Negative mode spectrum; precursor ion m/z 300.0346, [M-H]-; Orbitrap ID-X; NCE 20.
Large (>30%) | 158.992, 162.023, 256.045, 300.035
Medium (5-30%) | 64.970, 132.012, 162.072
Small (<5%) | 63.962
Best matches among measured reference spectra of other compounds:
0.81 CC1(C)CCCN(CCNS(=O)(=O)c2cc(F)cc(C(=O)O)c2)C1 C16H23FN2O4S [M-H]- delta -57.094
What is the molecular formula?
C12H12FNO5S
Interpreted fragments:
256.045 C11H11FNO3S-; 162.023 C5H8NO3S-; 158.992 C6H4FO2S-
Enter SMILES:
O=C(O)c1cc(F)cc(S(=O)(=O)N2CCOC3CC32)c1
